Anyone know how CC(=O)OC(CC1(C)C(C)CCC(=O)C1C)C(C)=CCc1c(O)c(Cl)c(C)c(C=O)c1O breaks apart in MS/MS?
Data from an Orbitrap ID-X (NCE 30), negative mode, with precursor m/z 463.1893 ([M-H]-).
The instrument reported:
| Ion m/z | norm. int. | ion |
| --- | --- | --- |
| 59.0137 | 15 | C2H3O2- |
| 264.0545 | 3 | C14H13ClO3- |
| 265.0623 | 4 | C14H14ClO3- |
| 403.1657 | 100 | C23H28ClO4- |
